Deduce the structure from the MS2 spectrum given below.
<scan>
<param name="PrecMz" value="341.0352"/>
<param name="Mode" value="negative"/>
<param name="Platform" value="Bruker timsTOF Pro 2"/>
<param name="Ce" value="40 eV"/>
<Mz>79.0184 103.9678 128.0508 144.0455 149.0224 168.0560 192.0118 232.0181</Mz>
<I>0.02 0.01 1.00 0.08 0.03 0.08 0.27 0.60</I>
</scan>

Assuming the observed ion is [M-H]-, M is 341.0352 + 1.0073 = 342.0425 Da.
Mass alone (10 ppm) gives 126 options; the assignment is C15H10N4O4S, error +0.6 ppm, RDBE 13.
Assigned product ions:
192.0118 C9H6NO2S-, loss of C6H3N3O2
128.0508 C9H6N-, loss of C6H3N3O4S
Fragments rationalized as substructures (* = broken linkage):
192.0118 *S(=O)(=O)c1cccc2ncccc12
128.0508 *c1cccc2ncccc12
Assigned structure O=S(=O)(Nc1nnc(-c2ccco2)o1)c1cccc2ncccc12; molecular formula C15H10N4O4S.
